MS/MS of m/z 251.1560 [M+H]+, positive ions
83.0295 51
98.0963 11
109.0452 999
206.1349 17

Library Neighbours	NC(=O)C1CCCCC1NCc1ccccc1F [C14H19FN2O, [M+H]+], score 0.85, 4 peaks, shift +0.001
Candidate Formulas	C14H19FN2O (+2.3 ppm), C12H24FO2P (-4.3 ppm), C13H24ClFO (-5.0 ppm), C14H22N2S (-6.6 ppm), C9H22N4O2S (+9.5 ppm); 9 CHNOPSFCl formulas within 10 ppm
Formula	C14H19FN2O
Fragments	109.0452 C7H6F+
Diagnostic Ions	109.0452 = fluorobenzyl
Groups	amide; secondary amine; benzene ring; aryl fluoride
Smiles	NC(=O)C1(NCc2ccc(F)cc2)CCCCC1
Instrument	Bruker timsTOF Pro 2
Collision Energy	40 eV
Ccs	157.7
